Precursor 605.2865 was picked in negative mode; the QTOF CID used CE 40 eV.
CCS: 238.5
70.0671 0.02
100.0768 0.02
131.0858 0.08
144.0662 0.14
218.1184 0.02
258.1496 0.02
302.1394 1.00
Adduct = [2M-H]-
Neutral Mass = 303.1471
Formula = C17H21NO4
Fragments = 302.1394 C17H20NO4-; 144.0662 C6H10NO3-; 131.0858 C10H11-
Smiles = O=C(O)CC1CN(C(=O)C2CCCc3ccccc32)CCO1
